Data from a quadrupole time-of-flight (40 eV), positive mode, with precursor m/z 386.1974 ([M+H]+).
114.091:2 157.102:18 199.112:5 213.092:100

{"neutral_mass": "385.1889", "candidate_formulas": "C15H27N7O3S (+1.3 ppm), C20H32FNOS2 (-2.1 ppm), C22H27NO5 (+3.1 ppm), C14H32ClN5O3S (-3.4 ppm), C11H29ClN9O2P (+8.0 ppm); 61 CHNOPSFCl formulas within 10 ppm", "formula": "C22H27NO5", "fragments": "213.092 C14H13O2+, 157.102 C12H13+", "groups": "carboxylic acid; amide; benzene ring; furan", "smiles": "CC(C)c1cccc(-c2ccc(C(=O)N(CCC(=O)O)C3CCOCC3)o2)c1"}
